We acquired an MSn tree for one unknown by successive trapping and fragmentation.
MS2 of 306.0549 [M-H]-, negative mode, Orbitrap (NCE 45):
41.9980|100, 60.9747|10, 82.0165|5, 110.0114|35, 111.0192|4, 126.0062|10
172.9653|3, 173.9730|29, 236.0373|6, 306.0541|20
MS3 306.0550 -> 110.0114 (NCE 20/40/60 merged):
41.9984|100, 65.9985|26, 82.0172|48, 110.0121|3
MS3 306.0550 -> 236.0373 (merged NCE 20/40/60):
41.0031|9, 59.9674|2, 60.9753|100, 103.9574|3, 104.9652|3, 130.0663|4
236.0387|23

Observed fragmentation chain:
C13H12N3O4S- -(C9H10NO2S)-> C4H2N2O2-
Formula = C13H13N3O4S
Smiles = O=c1[nH]cc(S(=O)(=O)N2CCc3ccccc3C2)c(=O)[nH]1
